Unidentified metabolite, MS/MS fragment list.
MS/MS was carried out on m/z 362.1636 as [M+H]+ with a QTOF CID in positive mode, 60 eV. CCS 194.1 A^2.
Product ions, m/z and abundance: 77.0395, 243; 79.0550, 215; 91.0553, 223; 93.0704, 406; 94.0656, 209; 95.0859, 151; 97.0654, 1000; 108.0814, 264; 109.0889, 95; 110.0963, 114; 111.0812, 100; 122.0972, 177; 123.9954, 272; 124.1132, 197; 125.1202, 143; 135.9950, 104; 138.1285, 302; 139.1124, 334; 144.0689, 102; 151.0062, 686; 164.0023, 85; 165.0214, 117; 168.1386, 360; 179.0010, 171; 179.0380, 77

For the [M+H]+ case the neutral comes to 362.1636 - 1.0073 = 361.1563 Da.
Taking C19H24ClN3O2 from the 67 candidates at 10 ppm (+1.7 ppm error, RDBE 9).
Key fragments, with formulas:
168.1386 C10H18NO+, loss of C9H7ClN2O
151.0062 C7H4ClN2+, loss of C12H21NO2
139.1124 C9H15O+, loss of C10H10ClN3O
138.1285 C9H16N+, loss of C10H9ClN2O2
123.9954 C6H3ClN+, loss of C13H22N2O2
108.0814 C7H10N+, loss of C12H15ClN2O2
97.0654 C6H9O+, loss of C13H16ClN3O
93.0704 C7H9+, loss of C12H16ClN3O2
77.0395 C6H5+, loss of C13H20ClN3O2; phenyl
Possible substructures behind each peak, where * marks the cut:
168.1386 *CN1CC(C)(C)C1C1CCCO1
151.0062 *Nc1ccc(C#N)c(Cl)c1
139.1124 *CC(C)(C)C(*)C1CCCO1
123.9954 *Nc1ccc(*)c(Cl)c1
Assigned: N-(3-chloro-4-cyanophenyl)-3-[3,3-dimethyl-2-(oxolan-2-yl)azetidin-1-yl]propanamide / C19H24ClN3O2 / CC1(C)CN(CCC(=O)Nc2ccc(C#N)c(Cl)c2)C1C1CCCO1
